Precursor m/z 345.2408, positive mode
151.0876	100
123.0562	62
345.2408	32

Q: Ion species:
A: [M+H]+
Q: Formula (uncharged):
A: C18H28N6O
Q: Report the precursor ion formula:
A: C18H29N6O+
Q: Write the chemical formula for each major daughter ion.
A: 151.0876 C8H11N2O+; 123.0562 C6H7N2O+
Q: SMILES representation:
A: CCn1nc(C)c(C(=O)N2CCCC(c3nncn3C(C)C)C2)c1C
Q: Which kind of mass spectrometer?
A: Bruker timsTOF Pro 2
Q: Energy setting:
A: stepped 20/40/60 eV
Q: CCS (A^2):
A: 186.0
